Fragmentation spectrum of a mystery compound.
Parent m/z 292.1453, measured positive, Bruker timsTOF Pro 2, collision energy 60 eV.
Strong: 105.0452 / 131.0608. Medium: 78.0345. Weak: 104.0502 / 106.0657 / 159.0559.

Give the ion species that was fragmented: [M+H]+. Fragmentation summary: 131.0608 C8H7N2+. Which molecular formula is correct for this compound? C18H17N3O. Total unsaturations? 12. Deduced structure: c1cc(NC(=O)Cc2cn3ccccc3n2)cc2c1CCC2.
